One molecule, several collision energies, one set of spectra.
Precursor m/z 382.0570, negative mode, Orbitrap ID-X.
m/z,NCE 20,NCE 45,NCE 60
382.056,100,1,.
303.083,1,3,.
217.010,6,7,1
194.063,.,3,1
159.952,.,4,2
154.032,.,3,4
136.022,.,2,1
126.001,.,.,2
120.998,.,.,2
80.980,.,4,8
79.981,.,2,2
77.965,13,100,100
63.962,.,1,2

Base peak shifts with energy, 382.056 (C12H20N3O5S3-) first, then 77.965 (NO2S-) at the top of the ramp.
What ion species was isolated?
[M-H]-
Formula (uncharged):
C12H21N3O5S3
Inferred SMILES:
CCNC1CN(CCCOC)S(=O)(=O)c2sc(S(N)(=O)=O)cc21
Name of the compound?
Brinzolamide
